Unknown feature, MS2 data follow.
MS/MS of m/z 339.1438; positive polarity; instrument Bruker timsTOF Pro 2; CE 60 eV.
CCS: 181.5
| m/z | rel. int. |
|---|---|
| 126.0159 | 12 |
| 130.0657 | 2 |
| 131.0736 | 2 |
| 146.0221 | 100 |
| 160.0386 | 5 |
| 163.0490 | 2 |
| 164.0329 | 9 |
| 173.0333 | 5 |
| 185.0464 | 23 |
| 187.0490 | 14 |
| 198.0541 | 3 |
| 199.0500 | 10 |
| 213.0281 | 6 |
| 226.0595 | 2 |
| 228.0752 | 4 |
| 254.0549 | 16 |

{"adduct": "[M+H]+", "formula": "C16H17F3N4O", "smiles": "Cc1c(C(=O)NC2CCCC2)cnn1-c1ccc(C(F)(F)F)cn1"}
